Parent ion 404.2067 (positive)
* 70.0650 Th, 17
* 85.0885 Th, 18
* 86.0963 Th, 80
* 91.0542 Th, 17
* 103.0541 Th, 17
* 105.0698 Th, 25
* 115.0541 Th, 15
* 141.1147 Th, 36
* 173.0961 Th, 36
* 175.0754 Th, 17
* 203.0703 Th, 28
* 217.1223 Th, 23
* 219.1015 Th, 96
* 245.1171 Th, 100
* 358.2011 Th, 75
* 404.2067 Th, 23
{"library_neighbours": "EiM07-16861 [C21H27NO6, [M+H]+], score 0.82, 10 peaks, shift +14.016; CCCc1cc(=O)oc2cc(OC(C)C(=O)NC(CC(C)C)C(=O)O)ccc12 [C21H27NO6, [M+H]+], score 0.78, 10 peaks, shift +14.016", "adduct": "[M+H]+", "neutral_mass": "403.1995", "formula": "C22H29NO6", "precursor_ion": "C22H30NO6+", "fragments": "358.2011 C21H28NO4+, 245.1171 C15H17O3+, 219.1015 C13H15O3+, 217.1223 C14H17O2+, 203.0703 C12H11O3+, 173.0961 C12H13O+, 141.1147 C8H15NO+, 86.0963 C5H12N+", "neutral_losses": "CH2O2 (formic acid (or H2O + CO)) to 358.2011", "class": "Organic acids and derivatives / Carboxylic acids and derivatives", "name": "EiM07-16925", "smiles": "CCCc1cc(=O)oc2c(C)c(OC(C)C(=O)NC(C(=O)O)C(C)CC)ccc12", "instrument": "Orbitrap ID-X, MSn scans merged into one pseudo-MS2", "collision_energy": "merged NCE 20/30/40/60"}
